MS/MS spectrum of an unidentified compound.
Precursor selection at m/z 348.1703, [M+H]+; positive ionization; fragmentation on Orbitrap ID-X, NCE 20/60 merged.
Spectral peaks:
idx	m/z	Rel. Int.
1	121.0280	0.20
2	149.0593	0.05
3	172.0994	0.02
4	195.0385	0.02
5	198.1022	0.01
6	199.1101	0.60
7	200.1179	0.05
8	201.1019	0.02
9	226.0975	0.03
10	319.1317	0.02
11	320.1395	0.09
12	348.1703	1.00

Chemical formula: C21H21N3O2. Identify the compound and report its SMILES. c1nc2n(c1-c1cccc(NC(=O)c3ccc(OCC)cc3)c1)CCC2.
